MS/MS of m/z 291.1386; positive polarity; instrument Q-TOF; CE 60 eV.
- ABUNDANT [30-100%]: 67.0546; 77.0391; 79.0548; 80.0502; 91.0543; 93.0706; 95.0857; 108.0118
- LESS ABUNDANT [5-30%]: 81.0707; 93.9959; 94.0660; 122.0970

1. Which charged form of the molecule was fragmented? [M+H]+
2. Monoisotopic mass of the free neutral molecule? 290.1300
3. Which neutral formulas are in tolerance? C8H21F2N4O3P (-2.1 ppm), C12H22N2O4S (+4.5 ppm), C12H23ClN4S (-6.5 ppm), C13H15FN6O (+7.5 ppm), C17H22O2S (-9.4 ppm); 27 CHNOPSFCl formulas within 10 ppm
4. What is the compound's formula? C12H22N2O4S
5. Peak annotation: 108.0118 C2H6NO2S+, 95.0857 C7H11+, 80.0502 C5H6N+, 79.0548 C6H7+, 77.0391 C6H5+
6. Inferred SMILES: COC(=O)C12CCCCC1CN(S(=O)(=O)N(C)C)C2
